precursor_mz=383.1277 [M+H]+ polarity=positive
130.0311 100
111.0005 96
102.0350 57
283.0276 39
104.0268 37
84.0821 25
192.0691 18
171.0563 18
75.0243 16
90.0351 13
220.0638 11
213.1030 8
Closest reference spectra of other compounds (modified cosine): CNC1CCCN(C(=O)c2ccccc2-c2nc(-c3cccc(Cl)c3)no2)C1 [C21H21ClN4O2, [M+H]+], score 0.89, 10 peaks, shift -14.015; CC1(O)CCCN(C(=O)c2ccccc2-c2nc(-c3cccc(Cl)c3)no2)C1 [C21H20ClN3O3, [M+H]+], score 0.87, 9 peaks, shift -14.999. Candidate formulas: C20H19ClN4O2 (+2.0 ppm), C23H15FN4O (-6.7 ppm), C18H18ClF3N4 (+8.4 ppm), C14H18N6O7 (-8.6 ppm); 148 CHNOPSFCl formulas within 10 ppm. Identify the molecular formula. C20H19ClN4O2. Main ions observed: 283.0276 C15H8ClN2O2+, 192.0691 C13H8N2+, 130.0311 C8H4NO+, 111.0005 C6H4Cl+, 102.0350 C7H4N+, 90.0351 C6H4N+, 84.0821 C5H10N+, 75.0243 C6H3+. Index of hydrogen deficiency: 13. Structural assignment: c1(-c2cccc(Cl)c2)noc(-c2ccccc2C(=O)NCC2CCCN2)n1. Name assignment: 2-[3-(3-chlorophenyl)-1,2,4-oxadiazol-5-yl]-N-[(pyrrolidin-2-yl)methyl]benzamide. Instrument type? Bruker timsTOF Pro 2. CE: 60 eV. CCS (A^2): 184.8.
